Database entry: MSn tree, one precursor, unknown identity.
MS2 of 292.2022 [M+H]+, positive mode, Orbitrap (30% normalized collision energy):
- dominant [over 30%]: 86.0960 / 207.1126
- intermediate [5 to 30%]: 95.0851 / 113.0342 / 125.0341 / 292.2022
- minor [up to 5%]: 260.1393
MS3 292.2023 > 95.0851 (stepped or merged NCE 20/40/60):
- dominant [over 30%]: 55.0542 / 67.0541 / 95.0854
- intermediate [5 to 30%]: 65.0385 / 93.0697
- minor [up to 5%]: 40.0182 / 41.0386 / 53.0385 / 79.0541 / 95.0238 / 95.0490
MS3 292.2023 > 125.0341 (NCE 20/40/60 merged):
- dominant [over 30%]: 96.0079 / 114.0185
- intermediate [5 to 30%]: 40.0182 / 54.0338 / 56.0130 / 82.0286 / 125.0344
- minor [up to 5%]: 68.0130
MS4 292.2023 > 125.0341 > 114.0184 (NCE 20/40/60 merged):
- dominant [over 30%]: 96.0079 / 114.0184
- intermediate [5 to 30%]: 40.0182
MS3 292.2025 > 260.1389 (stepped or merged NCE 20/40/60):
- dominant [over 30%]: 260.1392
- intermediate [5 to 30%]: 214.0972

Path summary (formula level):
C16H26N3O2+ -(C9H15N3O2)-> C7H11+
C16H26N3O2+ -(C11H21N)-> C5H5N2O2+
C16H26N3O2+ -(C2H8)-> C14H18N3O2+
What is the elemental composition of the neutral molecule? C16H25N3O2. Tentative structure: O=C(NCC1(N2CCCCC2)CCCCC1)c1ccon1.
